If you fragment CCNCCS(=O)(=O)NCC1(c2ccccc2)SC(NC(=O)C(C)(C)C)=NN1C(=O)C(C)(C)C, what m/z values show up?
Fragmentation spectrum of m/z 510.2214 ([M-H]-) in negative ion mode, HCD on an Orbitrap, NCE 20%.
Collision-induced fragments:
above 30% of base peak at m/z 510.2190 [C23H36N5O4S2-], 224.1398 [C11H18N3O2-].
5-30% at m/z 285.0727 [C12H17N2O2S2-], 235.1115, 136.0437 [C4H10NO2S-].
below 5% at m/z 274.1011.
